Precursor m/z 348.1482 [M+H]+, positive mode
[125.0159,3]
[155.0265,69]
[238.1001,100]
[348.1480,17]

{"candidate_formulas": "C18H22ClN3O2 (+2.5 ppm), C8H20ClF2N9O2 (+3.7 ppm), C13H19F6N3O (-6.6 ppm), C14H26N3O3PS (-6.7 ppm); 65 CHNOPSFCl formulas within 10 ppm", "formula": "C18H22ClN3O2", "precursor_ion": "C18H23ClN3O2+", "fragments": "238.1001 C13H17ClNO+; 155.0265 C8H8ClO+", "diagnostic_ions": "125.0159 = chlorobenzyl", "smiles": "COc1cccc(Cl)c1CNC1(c2noc(C3CC3)n2)CCCC1", "instrument": "Bruker timsTOF Pro 2", "collision_energy": "20 eV", "ccs": "179.5"}
